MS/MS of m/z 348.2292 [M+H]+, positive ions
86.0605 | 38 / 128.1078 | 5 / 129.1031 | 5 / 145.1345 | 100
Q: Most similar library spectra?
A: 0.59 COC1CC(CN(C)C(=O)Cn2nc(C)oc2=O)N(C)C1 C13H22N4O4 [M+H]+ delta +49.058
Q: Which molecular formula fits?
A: C19H29N3O3
Q: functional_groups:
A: amide; methoxy; urea; benzene ring
Q: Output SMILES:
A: COc1cccc(C2CC(NC(=O)N(CCNC(C)=O)C(C)C)C2)c1
Q: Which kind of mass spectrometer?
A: Bruker timsTOF Pro 2
Q: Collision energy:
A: 20 eV
Q: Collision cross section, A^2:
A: 196.8
